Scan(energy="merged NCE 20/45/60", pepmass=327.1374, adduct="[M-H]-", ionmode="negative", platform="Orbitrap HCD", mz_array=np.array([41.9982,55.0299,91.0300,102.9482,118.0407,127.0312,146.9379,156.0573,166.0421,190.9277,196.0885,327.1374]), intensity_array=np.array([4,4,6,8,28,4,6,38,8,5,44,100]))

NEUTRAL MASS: 328.1448
PRECURSOR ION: C16H16FN6O-
FRAGMENTS: 166.0421 C7H5FN3O-, 156.0573 C6H7FN3O-, 118.0407 C6H4N3-, 91.0300 C5H3N2-, 41.9982 CNO-
DIAGNOSTIC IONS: 41.9982 = cyanate
FORMULA: C16H17FN6O
RDBE: 11
GROUPS: nitrile; pyridine; pyrimidine; aryl fluoride
SMILES: Cc1nc(N(C)CC2CN(c3ccc(C#N)cn3)C2)[nH]c(=O)c1F
